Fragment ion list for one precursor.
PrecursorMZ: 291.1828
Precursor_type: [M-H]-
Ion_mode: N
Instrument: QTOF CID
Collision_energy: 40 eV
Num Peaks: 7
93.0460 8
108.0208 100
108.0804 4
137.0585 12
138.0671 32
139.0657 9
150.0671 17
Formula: C15H24N4O2
Smiles: CCC(=O)Nc1cnn(CC2CCCCN2C(=O)CC)c1
